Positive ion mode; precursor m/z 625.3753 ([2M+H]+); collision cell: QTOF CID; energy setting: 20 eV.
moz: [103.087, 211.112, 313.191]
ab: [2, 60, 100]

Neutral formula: C19H24N2O2
Which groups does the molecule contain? amide; methoxy; primary amine; benzene ring
Connectivity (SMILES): COc1ccccc1-c1ccc(C(C)NC(=O)C(C)(C)N)cc1
